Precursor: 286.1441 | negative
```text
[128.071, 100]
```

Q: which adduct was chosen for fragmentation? [M-H]-
Composition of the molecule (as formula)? C17H21NO3
Q: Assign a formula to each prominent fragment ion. 128.071 C6H10NO2-
In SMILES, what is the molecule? Cc1ccc(C=CCC(=O)N2CCC(C(=O)O)CC2)cc1
MS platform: Bruker timsTOF Pro 2
CE: 40 eV
CCS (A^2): 194.5
